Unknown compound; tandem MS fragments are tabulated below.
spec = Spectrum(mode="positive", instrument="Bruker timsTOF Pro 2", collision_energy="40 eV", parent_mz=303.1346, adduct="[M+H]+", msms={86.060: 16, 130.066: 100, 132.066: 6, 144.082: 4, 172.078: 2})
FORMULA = C16H18N2O4
SMILES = O=C(O)C1COCCN1C(=O)CCc1ccc2[nH]ccc2c1
NAME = 4-[3-(1H-indol-5-yl)propanoyl]morpholine-3-carboxylic acid
